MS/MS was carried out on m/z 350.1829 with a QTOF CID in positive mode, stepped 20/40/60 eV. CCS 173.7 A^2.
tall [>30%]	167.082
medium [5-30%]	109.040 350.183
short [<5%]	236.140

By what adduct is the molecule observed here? [M+H]+
Monoisotopic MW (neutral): 349.1750
MolecularFormula: C16H23N5O4
Annotated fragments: 167.082 C8H11N2O2+, 109.040 C5H5N2O+
Detected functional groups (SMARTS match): amide, methoxy, pyrazole
2D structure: COCCn1cc(C(=O)NC2COCC2Oc2cnn(C)c2)c(C)n1
Compound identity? 1-(2-methoxyethyl)-3-methyl-N-[(3S,4S)-4-[(1-methyl-1H-pyrazol-4-yl)oxy]oxolan-3-yl]-1H-pyrazole-4-carboxamide
